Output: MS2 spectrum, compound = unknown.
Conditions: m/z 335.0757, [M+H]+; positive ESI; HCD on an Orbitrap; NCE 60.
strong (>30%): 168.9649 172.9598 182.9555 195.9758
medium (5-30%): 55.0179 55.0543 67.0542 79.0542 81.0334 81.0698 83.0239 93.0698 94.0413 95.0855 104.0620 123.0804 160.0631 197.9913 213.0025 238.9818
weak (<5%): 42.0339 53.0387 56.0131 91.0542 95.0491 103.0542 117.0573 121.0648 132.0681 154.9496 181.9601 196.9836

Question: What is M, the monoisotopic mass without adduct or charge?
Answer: 334.0681
Question: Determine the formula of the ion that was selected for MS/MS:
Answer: C16H20BrN2O+
Question: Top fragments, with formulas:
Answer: 238.9818 C9H8BrN2O+; 195.9758 C8H7BrN+; 95.0855 C7H11+; 94.0413 C6H6O+; 67.0542 C5H7+
Question: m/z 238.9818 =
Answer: C9H8BrN2O+
Question: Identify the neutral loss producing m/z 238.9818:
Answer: C7H12
Question: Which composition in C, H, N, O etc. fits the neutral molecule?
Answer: C16H19BrN2O
Question: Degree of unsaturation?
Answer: 8
Question: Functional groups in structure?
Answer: amide; benzene ring; aryl bromide
Question: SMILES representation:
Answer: CC(=NNC(=O)C1C2CCCCC21)c1ccc(Br)cc1
